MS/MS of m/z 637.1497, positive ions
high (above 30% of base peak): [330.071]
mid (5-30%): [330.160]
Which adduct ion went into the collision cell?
[2M+Na]+
Elemental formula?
C14H17N3OS2
IHD?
8
Instrument:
Bruker timsTOF Pro 2
CE:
20 eV
CCS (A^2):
233.1
